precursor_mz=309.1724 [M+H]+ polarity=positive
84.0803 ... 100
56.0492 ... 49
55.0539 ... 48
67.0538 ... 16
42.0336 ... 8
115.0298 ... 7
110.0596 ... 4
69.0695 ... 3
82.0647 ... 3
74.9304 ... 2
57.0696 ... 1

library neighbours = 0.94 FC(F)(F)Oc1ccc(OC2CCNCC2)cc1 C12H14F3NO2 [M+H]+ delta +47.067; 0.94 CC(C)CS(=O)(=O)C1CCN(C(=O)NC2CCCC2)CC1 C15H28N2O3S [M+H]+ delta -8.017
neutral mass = 308.1649
candidate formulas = C15H21FN4O2 (+0.9 ppm), C8H21FN10S (-1.4 ppm), C12H22F2N4O3 (-2.8 ppm), C18H20N4O (+4.6 ppm); 10 CHNOPSFCl formulas within 5 ppm
formula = C15H21FN4O2
fragments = 84.0803 C5H10N+, 67.0538 C5H7+, 56.0492 C3H6N+, 55.0539 C4H7+, 42.0336 C2H4N+
diagnostic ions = 84.0803 = tetrahydropyridinium (piperidine type)
smiles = O=C(NC1CCCC1)N1CCC(Oc2ncc(F)cn2)CC1
instrument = Orbitrap ID-X
collision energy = NCE 60
